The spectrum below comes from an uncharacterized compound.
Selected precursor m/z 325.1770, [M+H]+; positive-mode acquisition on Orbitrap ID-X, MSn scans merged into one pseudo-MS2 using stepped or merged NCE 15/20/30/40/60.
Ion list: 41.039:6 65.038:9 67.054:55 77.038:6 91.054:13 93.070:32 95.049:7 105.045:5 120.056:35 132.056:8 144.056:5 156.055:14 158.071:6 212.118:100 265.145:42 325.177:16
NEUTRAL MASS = 324.1699
PRECURSOR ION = C17H21N6O+
FRAGMENTS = 212.118 C13H14N3+, 120.056 C6H6N3+, 67.054 C5H7+
FORMULA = C17H20N6O
RDBE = 11
GROUPS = methoxy, nitrile, pyridine, piperidine, pyrrolidine
SMILES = COCc1cn(C2CC3CCC(C2)N3c2ncccc2C#N)nn1
